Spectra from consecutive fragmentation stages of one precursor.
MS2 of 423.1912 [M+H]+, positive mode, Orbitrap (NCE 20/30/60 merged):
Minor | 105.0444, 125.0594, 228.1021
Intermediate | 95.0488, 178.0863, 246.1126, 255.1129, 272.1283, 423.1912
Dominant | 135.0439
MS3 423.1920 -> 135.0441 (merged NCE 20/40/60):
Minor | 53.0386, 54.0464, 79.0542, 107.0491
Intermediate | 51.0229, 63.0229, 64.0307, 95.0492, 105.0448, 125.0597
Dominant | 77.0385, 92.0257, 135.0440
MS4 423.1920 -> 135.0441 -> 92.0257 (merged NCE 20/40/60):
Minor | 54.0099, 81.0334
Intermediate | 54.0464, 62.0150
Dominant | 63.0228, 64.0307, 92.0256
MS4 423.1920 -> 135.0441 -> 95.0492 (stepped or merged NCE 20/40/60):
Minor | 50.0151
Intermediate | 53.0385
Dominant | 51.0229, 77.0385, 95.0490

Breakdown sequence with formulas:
C24H27N2O5+ -(C16H20N2O3)-> C8H7O2+ -(C2H3O)-> C6H4O+
C24H27N2O5+ -(C16H20N2O3)-> C8H7O2+ -(C2O)-> C6H7O+
- Give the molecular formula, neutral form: C24H26N2O5
- Which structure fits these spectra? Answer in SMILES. COc1ccc(C(=O)N2CCn3cccc3C2c2cc(OC)c(OC)c(OC)c2)cc1
